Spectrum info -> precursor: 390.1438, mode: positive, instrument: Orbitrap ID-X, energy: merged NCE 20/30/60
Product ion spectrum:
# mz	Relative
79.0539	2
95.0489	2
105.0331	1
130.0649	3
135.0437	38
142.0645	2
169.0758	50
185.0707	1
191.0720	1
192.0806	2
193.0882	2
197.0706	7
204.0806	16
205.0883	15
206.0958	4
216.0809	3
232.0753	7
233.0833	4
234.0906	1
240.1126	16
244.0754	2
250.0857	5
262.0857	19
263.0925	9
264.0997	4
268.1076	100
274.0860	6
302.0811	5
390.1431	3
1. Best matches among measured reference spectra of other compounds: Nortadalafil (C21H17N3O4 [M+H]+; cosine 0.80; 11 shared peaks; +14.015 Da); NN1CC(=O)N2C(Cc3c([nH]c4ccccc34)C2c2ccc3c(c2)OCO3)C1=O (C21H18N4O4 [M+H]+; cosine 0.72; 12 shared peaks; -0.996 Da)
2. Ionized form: [M+H]+
3. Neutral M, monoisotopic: 389.1376
4. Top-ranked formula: C22H19N3O4
5. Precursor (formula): C22H20N3O4+
6. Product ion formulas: 268.1076 C15H14N3O2+; 262.0857 C17H12NO2+; 204.0806 C15H10N+; 169.0758 C11H9N2+; 135.0437 C8H7O2+
7. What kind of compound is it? Indoles and derivatives / Pyridoindoles
8. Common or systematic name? Tadalafil
9. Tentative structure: O=C1C2Cc3c([nH]c4ccccc34)C(c3ccc4c(c3)OCO4)N2C(=O)CN1C
